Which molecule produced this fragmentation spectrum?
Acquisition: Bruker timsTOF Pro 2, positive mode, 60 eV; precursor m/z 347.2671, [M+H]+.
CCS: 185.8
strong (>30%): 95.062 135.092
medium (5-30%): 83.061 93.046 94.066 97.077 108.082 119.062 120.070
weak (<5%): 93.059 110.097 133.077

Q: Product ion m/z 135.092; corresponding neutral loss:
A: C9H20N6
Q: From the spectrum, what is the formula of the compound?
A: C17H30N8
Q: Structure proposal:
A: CCCn1nnnc1CN(C)CC1CCCN(C)C1c1cnn(C)c1
